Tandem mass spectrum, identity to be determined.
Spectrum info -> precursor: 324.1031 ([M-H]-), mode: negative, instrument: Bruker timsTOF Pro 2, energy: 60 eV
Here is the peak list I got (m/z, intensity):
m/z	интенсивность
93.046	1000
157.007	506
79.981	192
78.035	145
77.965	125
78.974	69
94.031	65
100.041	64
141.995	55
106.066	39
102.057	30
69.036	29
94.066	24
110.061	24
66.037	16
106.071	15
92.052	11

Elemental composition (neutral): C14H19N3O4S. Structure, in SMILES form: N(CCC(=O)N1CCOCC12CC2)S(=O)(=O)c1cccnc1.
